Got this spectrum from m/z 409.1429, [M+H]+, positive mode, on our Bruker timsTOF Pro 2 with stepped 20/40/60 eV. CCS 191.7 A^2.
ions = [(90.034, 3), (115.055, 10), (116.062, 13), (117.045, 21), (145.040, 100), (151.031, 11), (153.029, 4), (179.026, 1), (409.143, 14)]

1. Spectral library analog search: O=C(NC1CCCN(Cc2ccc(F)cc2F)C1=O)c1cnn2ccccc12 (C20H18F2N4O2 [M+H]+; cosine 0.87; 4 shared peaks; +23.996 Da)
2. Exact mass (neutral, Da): 408.1353
3. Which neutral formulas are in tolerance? C22H21ClN4O2 (+0.8 ppm), C12H18F6N6O3 (+2.9 ppm), C14H22ClFN6O5 (+7.8 ppm), C14H28ClF2N2O5P (-8.9 ppm); 184 CHNOPSFCl formulas within 10 ppm
4. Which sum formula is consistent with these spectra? C22H21ClN4O2
5. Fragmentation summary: 151.031 C9H8Cl+, 145.040 C8H5N2O+, 117.045 C7H5N2+, 116.062 C9H8+, 115.055 C9H7+
6. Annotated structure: O=C(c1ccc2[nH]cnc2c1)N1CCN(C(=O)C2(c3cccc(Cl)c3)CC2)CC1
